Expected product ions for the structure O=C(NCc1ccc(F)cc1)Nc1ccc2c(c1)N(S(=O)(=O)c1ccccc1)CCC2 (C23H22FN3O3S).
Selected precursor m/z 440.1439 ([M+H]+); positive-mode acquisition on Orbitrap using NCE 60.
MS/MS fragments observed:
moz = 109.0445 ab = 999 id = C7H6F+, moz = 147.0915 ab = 160 id = C9H11N2+, moz = 148.0993 ab = 107 id = C9H12N2+, moz = 173.0711 ab = 97 id = C10H9N2O+, moz = 282.1173 ab = 33, moz = 123.0238 ab = 30,
moz = 130.0648 ab = 30 id = C9H8N+, moz = 145.0759 ab = 29 id = C9H9N2+, moz = 253.1142 ab = 26 id = C16H14FN2+, moz = 83.0288 ab = 23, moz = 281.1093 ab = 23 id = C17H14FN2O+, moz = 174.0788 ab = 20 id = C10H10N2O+
